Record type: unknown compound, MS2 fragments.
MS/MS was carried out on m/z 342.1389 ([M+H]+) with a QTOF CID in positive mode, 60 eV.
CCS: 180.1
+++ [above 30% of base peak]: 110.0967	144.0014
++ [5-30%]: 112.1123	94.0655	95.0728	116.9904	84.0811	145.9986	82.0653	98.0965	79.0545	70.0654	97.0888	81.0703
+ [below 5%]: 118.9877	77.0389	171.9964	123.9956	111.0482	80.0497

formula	C16H21ClFN3O2
smiles	CN1CCCC(CN(C)C(=O)C(=O)Nc2cccc(Cl)c2F)C1
